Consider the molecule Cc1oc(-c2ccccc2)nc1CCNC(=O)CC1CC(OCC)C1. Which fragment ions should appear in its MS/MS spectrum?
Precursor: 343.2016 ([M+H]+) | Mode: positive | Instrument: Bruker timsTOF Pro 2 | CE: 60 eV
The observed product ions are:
m/z	intensità (%)	assegnazione
67.055	7.9	C5H7+
71.049	10.0	C4H7O+
77.039	32.1	C6H5+
83.050	31.7	C5H7O+
84.044	7.4	C4H6NO+
104.050	54.6	C7H6N+
105.034	100.0	C7H5O+
143.074	3.9	C10H9N+
144.081	10.3	C10H10N+
159.092	4.6	C10H11N2+
174.092	7.2	C11H12NO+
186.092	11.4	C12H12NO+
Ion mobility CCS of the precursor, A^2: 184.6
